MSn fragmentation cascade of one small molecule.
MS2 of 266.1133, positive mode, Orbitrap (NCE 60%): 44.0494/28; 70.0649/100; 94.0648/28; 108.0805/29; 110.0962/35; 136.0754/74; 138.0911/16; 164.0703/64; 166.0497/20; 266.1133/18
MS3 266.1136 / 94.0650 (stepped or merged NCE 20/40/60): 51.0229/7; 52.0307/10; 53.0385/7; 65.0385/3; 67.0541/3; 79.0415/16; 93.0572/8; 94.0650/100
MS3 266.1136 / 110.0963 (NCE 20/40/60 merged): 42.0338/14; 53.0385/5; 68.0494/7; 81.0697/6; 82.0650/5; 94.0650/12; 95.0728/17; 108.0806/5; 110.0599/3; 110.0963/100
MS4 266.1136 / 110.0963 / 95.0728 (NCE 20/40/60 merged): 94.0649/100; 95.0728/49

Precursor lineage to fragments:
C12H16N3O4+, minus C6H8N2O4 gives C6H8N+
C12H16N3O4+, minus C5H4N2O4 gives C7H12N+, minus CH3 gives C6H9N+
Precursor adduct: [M+H]+. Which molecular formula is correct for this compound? C12H15N3O4. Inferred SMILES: CN1CCC2(CC1)C1C(=O)NC(=O)C2C(=O)NC1=O.
